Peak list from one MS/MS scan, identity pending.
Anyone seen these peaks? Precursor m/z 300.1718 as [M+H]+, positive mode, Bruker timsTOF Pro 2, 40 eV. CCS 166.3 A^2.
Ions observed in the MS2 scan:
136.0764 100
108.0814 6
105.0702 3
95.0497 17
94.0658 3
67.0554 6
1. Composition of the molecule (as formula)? C17H21N3O2
2. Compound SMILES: Cc1nc2c(o1)CCCC2NCc1ccc(CC(N)=O)cc1
3. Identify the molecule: 2-(4-{[(2-methyl-4,5,6,7-tetrahydro-1,3-benzoxazol-4-yl)amino]methyl}phenyl)acetamide
